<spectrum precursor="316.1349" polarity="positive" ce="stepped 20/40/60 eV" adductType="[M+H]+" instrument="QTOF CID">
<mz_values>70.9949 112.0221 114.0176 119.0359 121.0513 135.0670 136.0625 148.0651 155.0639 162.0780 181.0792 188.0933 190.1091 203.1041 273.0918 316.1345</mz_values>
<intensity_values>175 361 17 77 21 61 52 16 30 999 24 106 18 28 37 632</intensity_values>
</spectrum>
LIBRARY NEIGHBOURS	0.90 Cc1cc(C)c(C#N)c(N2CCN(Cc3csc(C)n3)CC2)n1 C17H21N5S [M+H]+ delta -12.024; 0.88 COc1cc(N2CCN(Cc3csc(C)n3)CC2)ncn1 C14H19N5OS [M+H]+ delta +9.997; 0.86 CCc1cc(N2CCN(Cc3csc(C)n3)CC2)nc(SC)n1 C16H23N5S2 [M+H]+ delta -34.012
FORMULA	C14H17N7S
FRAGMENTS	188.0933 C9H10N5+; 162.0780 C7H8N5+; 112.0221 C5H6NS+
GROUPS	tertiary amine, piperazine, imidazole, thiazole, pyrimidine
SMILES	C(c1csc(C)n1)N1CCN(c2ncnc3nc[nH]c23)CC1
NAME	6-{4-[(2-methyl-1,3-thiazol-4-yl)methyl]piperazin-1-yl}-7H-purine
